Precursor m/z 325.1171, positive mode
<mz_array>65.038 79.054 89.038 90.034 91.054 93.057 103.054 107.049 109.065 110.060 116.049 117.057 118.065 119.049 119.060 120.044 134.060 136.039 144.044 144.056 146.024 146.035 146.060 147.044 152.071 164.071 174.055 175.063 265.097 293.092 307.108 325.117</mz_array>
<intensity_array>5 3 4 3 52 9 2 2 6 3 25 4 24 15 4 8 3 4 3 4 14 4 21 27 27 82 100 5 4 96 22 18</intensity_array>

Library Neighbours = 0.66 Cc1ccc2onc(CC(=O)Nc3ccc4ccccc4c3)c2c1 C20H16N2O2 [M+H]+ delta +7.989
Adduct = [M+H]+
Neutral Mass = 324.1110
Candidate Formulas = C15H20ClF3O2 (-1.8 ppm), C11H21FN4O2S2 (+2.6 ppm), C18H16N2O4 (-3.7 ppm), C11H21N2O7P (+3.7 ppm), C16H15F3N2O2 (+3.9 ppm); 30 CHNOPSFCl formulas within 5 ppm
Formula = C18H16N2O4
Precursor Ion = C18H17N2O4+
Neutral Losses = CH4O (methanol) to 293.092
Smiles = COC(=O)c1cccc(NC(=O)Cc2noc3ccc(C)cc23)c1
Instrument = Orbitrap ID-X
Collision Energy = NCE 20/30/60 merged
